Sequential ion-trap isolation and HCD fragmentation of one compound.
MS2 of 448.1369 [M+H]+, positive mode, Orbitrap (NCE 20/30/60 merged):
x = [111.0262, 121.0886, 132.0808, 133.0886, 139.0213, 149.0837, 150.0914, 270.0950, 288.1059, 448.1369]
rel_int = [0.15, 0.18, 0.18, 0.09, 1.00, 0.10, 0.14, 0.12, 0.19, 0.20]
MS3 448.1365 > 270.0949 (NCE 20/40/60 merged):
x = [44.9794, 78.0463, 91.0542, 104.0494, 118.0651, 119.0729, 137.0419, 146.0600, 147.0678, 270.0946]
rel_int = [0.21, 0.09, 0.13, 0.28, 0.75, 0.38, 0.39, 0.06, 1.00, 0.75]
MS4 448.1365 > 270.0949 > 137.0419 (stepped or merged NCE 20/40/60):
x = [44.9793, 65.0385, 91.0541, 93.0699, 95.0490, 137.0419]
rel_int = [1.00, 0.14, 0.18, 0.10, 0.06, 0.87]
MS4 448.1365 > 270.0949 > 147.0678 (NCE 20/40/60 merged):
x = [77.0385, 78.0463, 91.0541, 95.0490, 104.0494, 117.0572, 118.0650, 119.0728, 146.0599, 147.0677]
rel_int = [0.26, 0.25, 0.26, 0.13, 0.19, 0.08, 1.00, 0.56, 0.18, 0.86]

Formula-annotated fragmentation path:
C21H26N3O4S2+ -(C5H10N2O3S)-> C16H16NOS+
FORMULA: C21H25N3O4S2
SMILES: Cc1ccc(S(=O)(=O)N(C)c2c(C)ccc(S(=O)(=O)n3nc(C)cc3C)c2C)cc1
